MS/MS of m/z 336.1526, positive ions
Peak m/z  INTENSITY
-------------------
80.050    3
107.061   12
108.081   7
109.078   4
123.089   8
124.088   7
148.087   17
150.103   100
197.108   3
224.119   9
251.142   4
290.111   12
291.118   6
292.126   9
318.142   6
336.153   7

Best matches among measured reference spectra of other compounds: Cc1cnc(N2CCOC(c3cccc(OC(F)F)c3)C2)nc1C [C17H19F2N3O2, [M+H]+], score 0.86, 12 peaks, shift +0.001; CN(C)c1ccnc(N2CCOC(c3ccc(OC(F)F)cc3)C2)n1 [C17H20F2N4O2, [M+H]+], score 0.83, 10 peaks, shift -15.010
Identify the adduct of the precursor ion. [M+H]+
What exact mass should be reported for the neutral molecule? 335.1445
Which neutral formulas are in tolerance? C17H19F2N3O2 (+2.4 ppm), C9H23F2N5O4S (+4.3 ppm), C15H27FNO2PS (-9.2 ppm); 45 CHNOPSFCl formulas within 10 ppm
What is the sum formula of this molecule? C17H19F2N3O2
Peak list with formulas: 318.142 C17H18F2N3O+, 292.126 C15H16F2N3O+, 290.111 C15H14F2N3O+, 224.119 C14H14N3+, 148.087 C8H10N3+
What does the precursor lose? H2O (water) to 318.142
Identify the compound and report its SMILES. Cc1cnc(N2CCOC(c3ccc(OC(F)F)cc3)C2)nc1C
Best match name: 2-[4-(difluoromethoxy)phenyl]-4-(4,5-dimethylpyrimidin-2-yl)morpholine
Instrument: Bruker timsTOF Pro 2
Which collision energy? 40 eV
CCS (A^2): 177.5
